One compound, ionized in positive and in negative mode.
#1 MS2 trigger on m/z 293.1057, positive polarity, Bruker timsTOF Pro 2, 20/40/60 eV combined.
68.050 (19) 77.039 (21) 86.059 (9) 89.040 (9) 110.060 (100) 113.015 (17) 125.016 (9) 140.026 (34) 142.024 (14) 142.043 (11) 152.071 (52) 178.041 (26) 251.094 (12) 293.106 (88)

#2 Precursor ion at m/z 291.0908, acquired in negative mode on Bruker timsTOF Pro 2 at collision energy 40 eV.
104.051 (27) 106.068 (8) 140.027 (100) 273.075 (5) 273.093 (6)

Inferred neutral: 292.0984 from 293.1057 as [M+H]+, 292.0981 from 291.0908 as [M-H]-
- Assigned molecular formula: C15H17ClN2O2
- List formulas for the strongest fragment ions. from the [M+H]+ precursor, 178.041 C10H9ClN+, 152.071 C8H10NO2+, 140.026 C7H7ClN+, 110.060 C6H8NO+, 77.039 C6H5+
- Structure, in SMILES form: Cc1ccc(NC(=O)CCc2c(C)noc2C)c(Cl)c1
